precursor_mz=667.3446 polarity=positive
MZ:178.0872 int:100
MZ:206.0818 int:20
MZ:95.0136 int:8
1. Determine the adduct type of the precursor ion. [2M+H]+
2. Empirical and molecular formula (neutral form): C17H23N3O4
3. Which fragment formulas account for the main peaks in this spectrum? 206.0818 C11H12NO3+; 178.0872 C10H12NO2+; 95.0136 C5H3O2+
4. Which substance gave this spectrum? 1-ethyl-4-[1-(furan-2-carbonyl)piperidine-2-carbonyl]piperazin-2-one
5. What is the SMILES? CCN1CCN(C(=O)C2CCCCN2C(=O)c2ccco2)CC1=O
6. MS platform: Bruker timsTOF Pro 2
7. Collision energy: 60 eV
8. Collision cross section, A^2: 239.8
